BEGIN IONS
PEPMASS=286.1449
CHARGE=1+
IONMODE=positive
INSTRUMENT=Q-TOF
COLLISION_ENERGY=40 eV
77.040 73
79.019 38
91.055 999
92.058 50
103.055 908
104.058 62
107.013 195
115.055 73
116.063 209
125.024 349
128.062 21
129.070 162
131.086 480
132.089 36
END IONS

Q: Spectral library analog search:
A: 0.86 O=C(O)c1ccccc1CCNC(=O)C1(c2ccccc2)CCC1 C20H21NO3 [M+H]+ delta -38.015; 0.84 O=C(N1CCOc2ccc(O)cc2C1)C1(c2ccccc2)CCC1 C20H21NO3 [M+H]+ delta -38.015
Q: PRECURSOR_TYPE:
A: [M+H]+
Q: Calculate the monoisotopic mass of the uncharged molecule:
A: 285.1365
Q: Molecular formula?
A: C17H19NO3
Q: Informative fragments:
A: 77.040 = phenyl
Q: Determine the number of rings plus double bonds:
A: 9
Q: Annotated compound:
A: 5-({methyl[(1-phenylcyclopropyl)methyl]amino}methyl)furan-3-carboxylic acid
Q: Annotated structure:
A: CN(Cc1cc(C(=O)O)co1)CC1(c2ccccc2)CC1
